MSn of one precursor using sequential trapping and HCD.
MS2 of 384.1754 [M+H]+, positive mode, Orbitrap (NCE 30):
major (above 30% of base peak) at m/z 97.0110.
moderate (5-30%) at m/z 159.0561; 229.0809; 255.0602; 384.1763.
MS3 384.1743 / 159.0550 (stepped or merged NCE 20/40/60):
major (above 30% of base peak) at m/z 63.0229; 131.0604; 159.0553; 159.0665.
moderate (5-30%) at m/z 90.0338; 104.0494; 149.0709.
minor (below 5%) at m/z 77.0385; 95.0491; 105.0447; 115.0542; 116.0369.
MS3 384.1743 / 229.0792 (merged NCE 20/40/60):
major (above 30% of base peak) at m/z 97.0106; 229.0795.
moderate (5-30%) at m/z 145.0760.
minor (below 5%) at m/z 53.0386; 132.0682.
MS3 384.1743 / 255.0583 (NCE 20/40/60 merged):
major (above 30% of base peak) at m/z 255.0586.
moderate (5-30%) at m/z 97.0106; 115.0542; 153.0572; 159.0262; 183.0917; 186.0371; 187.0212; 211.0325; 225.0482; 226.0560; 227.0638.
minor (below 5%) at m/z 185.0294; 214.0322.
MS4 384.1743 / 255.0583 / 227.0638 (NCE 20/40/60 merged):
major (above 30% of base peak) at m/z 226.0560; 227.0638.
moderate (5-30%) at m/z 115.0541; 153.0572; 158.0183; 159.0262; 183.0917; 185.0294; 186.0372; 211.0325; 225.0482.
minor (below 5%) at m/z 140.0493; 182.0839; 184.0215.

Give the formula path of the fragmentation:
C21H26N3O2S+, minus C12H19NOS gives C9H7N2O+
C21H26N3O2S+, minus C8H13NO2 gives C13H13N2S+
C21H26N3O2S+, minus C7H15NO gives C14H11N2OS+, minus CO gives C13H11N2S+
Question: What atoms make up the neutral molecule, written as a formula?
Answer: C21H25N3O2S
Question: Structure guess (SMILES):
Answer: Cc1nc2cc(C(=O)NC(C)C3CCCCO3)ccc2n1Cc1ccsc1
